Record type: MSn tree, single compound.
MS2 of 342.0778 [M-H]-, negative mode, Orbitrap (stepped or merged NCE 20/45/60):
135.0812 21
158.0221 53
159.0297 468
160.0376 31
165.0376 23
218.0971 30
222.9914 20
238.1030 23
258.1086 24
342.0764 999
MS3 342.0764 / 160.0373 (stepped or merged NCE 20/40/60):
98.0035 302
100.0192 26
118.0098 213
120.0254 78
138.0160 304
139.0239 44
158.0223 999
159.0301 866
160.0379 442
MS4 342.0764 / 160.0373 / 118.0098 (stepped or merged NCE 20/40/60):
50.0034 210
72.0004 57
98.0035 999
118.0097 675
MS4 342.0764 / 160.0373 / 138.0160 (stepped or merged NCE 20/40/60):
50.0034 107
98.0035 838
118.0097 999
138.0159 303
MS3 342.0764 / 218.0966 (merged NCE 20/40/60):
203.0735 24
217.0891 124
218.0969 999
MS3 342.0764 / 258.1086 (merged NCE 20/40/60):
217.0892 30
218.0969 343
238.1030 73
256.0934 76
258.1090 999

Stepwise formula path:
C16H15F3NO2S-, minus C9H10O2S gives C7H5F3N-, minus F2H4 gives C7HFN-
C16H15F3NO2S-, minus C9H10O2S gives C7H5F3N-, minus FH3 gives C7H2F2N-
{"formula": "C16H16F3NO2S", "class": "Sulfanilides", "smiles": "Cc1cc(C)c(S(=O)(=O)Nc2cccc(C(F)(F)F)c2)c(C)c1", "name": "m-3M3FBS"}
